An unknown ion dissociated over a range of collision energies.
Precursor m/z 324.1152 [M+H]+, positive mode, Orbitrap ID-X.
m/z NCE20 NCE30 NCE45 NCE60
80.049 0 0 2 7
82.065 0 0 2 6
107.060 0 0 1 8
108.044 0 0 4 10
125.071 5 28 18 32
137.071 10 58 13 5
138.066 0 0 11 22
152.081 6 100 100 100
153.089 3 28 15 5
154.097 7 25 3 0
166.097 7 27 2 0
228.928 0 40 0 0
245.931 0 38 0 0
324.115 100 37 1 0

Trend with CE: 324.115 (C15H16F2N3O3+) dominant early, 152.081 (C7H10N3O+) dominant late.
1. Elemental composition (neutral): C15H15F2N3O3
2. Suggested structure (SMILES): c1(OCC(=O)N2CCc3c(n(C)[nH]c3=O)C2)cc(F)cc(F)c1
